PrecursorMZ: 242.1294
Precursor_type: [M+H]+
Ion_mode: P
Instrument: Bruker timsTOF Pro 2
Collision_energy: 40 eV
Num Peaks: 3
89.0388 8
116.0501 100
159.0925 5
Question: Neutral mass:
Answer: 241.1215
Question: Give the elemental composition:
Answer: C14H15N3O
Question: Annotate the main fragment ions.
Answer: 159.0925 C10H11N2+; 116.0501 C8H6N+; 89.0388 C7H5+
Question: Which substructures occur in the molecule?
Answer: tertiary amine; nitrile; benzene ring
Question: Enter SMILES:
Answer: Cc1cc(CN(C)Cc2ccccc2C#N)no1
